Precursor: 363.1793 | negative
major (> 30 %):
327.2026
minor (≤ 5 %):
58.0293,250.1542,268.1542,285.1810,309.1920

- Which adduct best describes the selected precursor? [M+Cl]-
- Molecular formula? C15H28N4O4
- Report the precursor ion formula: C15H28ClN4O4-
- Which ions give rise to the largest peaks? 327.2026 C15H27N4O4-; 268.1542 C14H22NO4-; 58.0293 C2H4NO-
- Report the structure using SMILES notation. CCC(CC)C(NC(C)=O)C1C(N=C(N)N)CC(C(=O)O)C1O
- Proposed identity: Peramivir
- MS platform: Orbitrap ID-X
- CE: 20% (normalized)
